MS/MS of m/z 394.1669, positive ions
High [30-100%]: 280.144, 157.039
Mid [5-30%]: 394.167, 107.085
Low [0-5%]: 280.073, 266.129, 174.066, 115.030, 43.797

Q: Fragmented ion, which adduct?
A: [M+H]+
Q: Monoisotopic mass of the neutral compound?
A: 393.1601
Q: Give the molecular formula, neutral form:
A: C21H20FN5O2
Q: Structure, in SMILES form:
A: O=C(c1ccc2nccnc2c1)N1CC2CCCC2(COc2ncc(F)cn2)C1
Q: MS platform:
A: Orbitrap ID-X
Q: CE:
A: 20% (normalized)
